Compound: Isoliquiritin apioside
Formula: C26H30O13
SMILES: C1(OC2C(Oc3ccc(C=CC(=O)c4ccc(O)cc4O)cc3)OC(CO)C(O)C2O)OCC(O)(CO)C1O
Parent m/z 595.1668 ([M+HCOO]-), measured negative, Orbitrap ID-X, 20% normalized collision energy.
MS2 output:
255.0652:30[C15H11O4-] 297.0759:4[C17H13O5-] 549.1609:100[C26H29O13-]
